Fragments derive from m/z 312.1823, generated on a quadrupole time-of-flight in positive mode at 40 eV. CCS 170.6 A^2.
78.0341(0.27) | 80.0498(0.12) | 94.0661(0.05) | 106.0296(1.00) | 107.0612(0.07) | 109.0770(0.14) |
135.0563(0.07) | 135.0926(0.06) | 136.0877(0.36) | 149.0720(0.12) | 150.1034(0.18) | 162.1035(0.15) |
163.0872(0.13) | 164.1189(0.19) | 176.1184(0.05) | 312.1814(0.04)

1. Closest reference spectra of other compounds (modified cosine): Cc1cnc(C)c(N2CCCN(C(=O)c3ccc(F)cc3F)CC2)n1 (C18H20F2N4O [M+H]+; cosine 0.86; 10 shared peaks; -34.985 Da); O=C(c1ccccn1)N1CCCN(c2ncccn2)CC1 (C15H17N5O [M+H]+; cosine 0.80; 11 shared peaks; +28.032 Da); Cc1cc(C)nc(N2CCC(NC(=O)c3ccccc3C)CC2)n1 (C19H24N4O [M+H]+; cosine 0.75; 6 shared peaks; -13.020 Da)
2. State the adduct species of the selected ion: [M+H]+
3. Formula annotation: C17H21N5O
4. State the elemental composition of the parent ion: C17H22N5O+
5. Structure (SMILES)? Cc1cnc(C)c(N2CCCN(C(=O)c3ccncc3)CC2)n1
